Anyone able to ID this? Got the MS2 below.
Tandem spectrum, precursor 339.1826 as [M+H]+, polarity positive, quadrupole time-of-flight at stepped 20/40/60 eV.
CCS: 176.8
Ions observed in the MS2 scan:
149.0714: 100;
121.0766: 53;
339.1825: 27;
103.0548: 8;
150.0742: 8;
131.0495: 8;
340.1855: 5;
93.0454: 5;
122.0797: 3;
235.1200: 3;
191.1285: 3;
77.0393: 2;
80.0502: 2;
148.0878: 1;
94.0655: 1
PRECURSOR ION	C19H23N4O2+
DIAGNOSTIC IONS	77.0393 = phenyl
FORMULA	C19H22N4O2
RDBE	11
SMILES	Cc1nccc(CCC(=O)N2CCNC(=O)CC2c2ccccc2)n1
NAME	1-[3-(2-methylpyrimidin-4-yl)propanoyl]-7-phenyl-1,4-diazepan-5-one
